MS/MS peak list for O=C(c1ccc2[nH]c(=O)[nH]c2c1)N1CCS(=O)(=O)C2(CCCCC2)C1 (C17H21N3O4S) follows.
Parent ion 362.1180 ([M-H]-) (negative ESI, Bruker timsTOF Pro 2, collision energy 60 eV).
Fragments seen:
large (over 30%) at m/z 132.033 [C7H4N2O-] 133.041 [C7H5N2O-] 270.125 [C15H16N3O2-].
medium (5 to 30%) at m/z 158.036 [C8H4N3O-] 242.093 [C13H12N3O2-].
small (up to 5%) at m/z 146.049 172.052 [C9H6N3O-] 188.047 [C9H6N3O2-] 200.047 [C10H6N3O2-] 202.063 [C10H8N3O2-] 227.119 298.157 [C17H20N3O2-].
